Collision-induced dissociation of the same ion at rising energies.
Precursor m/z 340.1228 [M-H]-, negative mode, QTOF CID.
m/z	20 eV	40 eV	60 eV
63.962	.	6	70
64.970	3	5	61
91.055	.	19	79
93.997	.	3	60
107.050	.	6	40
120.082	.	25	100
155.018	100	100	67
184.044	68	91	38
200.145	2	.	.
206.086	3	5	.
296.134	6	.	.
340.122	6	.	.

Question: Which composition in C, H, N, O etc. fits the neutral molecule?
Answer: C16H23NO5S
Question: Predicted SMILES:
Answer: COC1CCC(N(C)S(=O)(=O)c2cc(C)ccc2C(=O)O)CC1
Question: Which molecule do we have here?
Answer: 2-[(4-methoxycyclohexyl)(methyl)sulfamoyl]-4-methylbenzoic acid
